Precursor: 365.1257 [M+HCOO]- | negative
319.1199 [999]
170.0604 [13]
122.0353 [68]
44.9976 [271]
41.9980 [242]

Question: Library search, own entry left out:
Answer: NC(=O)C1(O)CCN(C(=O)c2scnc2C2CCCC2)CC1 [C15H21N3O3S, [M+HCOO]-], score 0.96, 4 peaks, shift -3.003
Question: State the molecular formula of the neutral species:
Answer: C18H16N4O2
Question: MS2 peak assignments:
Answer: 319.1199 C18H15N4O2-, 122.0353 C5H4N3O-, 41.9980 CNO-
Question: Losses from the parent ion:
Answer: CH2O2 (formic acid from the adduct) to 319.1199
Question: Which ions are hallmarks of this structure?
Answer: 41.9980 = cyanate
Question: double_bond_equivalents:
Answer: 13
Question: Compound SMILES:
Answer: O=C(NCCNC(=O)c1cnccn1)c1ccc2ccccc2c1
Question: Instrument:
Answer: Orbitrap ID-X
Question: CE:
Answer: merged NCE 15/20/60
